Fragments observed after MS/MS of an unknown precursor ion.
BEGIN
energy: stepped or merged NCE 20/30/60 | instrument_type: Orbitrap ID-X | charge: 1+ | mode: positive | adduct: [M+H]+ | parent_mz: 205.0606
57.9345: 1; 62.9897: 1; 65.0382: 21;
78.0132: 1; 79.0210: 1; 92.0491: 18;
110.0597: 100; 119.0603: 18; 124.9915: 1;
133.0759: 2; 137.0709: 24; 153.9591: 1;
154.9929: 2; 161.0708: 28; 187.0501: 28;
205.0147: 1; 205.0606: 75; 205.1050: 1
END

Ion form [M+H]+; neutral M computed as 205.0606 - 1.0073 = 204.0533.
Candidate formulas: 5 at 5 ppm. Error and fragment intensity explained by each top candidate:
C8H10F2N2S +0.2 ppm, 24%
C10H8N2O3 -0.8 ppm, 97%
C7H12ClF3O +2.2 ppm, 0%
C6H12F3O2P +3.1 ppm, 0%
C5H9ClN6O +3.4 ppm, 9%
Annotation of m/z 187.0501 as C10H7N2O2+ requires C10H8N2O3; C8H10F2N2S cannot supply it.
Final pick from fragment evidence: C10H8N2O3, at -0.8 ppm, RDBE 8.
My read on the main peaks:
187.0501 C10H7N2O2+, loss of water (H2O)
161.0708 C9H9N2O+, loss of carbon dioxide (CO2)
119.0603 C7H7N2+, loss of C3H2O3
Likely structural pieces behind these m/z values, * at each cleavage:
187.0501 *C(=O)c1cnc2ccc(C)cn2c1=O
161.0708 *c1cnc2ccc(C)cn2c1=O
Result: 7-methyl-4-oxo-4H-pyrido[1,2-a]pyrimidine-3-carboxylic acid | C10H8N2O3 | Cc1ccc2ncc(C(=O)O)c(=O)n2c1
